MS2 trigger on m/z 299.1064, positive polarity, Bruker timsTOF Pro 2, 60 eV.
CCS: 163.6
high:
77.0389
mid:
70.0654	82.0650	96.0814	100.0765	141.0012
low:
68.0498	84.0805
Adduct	[M+H]+
Neutral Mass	298.0987
Precursor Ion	C13H19N2O4S+
Fragments	141.0012 C6H5O2S+; 100.0765 C5H10NO+; 96.0814 C6H10N+; 82.0650 C5H8N+; 77.0389 C6H5+; 70.0654 C4H8N+
Diagnostic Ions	77.0389 = phenyl; 70.0654 = pyrrolinium (proline/pyrrolidine immonium)
Formula	C13H18N2O4S
Rdbe	6
Groups	carboxylic acid; tertiary amine; sulfonamide; benzene ring; pyrrolidine
Smiles	N(CCN1CCCC1C(=O)O)S(=O)(=O)c1ccccc1
